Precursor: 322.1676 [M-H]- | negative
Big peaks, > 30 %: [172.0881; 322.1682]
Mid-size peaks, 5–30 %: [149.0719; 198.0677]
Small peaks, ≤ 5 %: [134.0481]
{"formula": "C18H21N5O", "groups": "amide, benzene ring, pyrazole", "smiles": "c1(CC(=O)Nc2cc(-c3ccccc3C)n[nH]2)c(C)nn(C)c1C", "name": "N-[3-(2-methylphenyl)-1H-pyrazol-5-yl]-2-(1,3,5-trimethyl-1H-pyrazol-4-yl)acetamide", "instrument": "Bruker timsTOF Pro 2", "collision_energy": "20/40/60 eV combined", "ccs": "189.2"}
